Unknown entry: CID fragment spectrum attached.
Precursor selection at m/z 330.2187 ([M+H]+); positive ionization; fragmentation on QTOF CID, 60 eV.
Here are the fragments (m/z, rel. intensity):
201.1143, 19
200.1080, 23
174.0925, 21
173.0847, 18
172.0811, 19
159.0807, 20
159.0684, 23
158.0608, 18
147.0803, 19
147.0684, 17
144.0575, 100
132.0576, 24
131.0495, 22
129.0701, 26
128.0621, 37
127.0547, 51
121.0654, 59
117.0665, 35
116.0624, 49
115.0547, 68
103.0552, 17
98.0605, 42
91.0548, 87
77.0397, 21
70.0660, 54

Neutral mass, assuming [M+H]+: 330.2187 - 1.0073 = 329.2114 Da.
Searched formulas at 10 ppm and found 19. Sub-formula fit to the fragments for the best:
C16H28FN3O3 -0.1 ppm, 63%
C17H32NO3P -1.7 ppm, 53%
C19H27N3O2 +3.3 ppm, 98%
C14H28ClN7 +5.9 ppm, 57%
C12H24FN9O +8.0 ppm, 68%
Going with C19H27N3O2 here - most fragments fit it, +3.3 ppm off, RDBE 8.
Fragment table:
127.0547 C10H7+, loss of C9H21N3O2
121.0654 C8H9O+, loss of C11H19N3O
115.0547 C9H7+, loss of C10H21N3O2
91.0548 C7H7+, loss of C12H21N3O2; benzyl/tropylium
70.0660 C4H8N+, loss of C15H20N2O2; pyrrolinium (proline/pyrrolidine immonium)
Structural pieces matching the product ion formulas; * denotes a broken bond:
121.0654 *C(*)c1cccc(OC)c1
70.0660 *N(C)CC=C
Identification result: 1-[1-cyclopropyl-2-(3-methoxyphenyl)pyrrolidin-3-yl]-3-methyl-3-(prop-2-en-1-yl)urea (C19H27N3O2) with SMILES C=CCN(C)C(=O)NC1CCN(C2CC2)C1c1cccc(OC)c1.
